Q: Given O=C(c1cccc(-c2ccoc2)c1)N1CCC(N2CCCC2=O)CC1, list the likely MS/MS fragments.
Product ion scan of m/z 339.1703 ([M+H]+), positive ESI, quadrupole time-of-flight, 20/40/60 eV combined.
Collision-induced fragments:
W ≤ 5 %: 89.039 [C7H5+]
M 5–30 %: 151.123 [C9H15N2+]	143.050 [C10H7O+]
S > 30 %: 339.171 [C20H23N2O3+]	171.045 [C11H7O2+]	115.055 [C9H7+]
